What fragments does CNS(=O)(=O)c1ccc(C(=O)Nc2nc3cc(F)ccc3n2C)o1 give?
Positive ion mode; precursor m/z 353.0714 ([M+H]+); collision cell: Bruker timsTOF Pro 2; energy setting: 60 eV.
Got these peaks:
major (> 30 %): [192.0575 [C9H7FN3O+]	176.0628 [C9H7FN3+]	164.0630 [C8H7FN3+]	177.0342	202.0788 [C11H9FN3+]	78.0014 [CH4NOS+]	212.0626 [C12H7FN3+]	68.0500 [C4H6N+]]
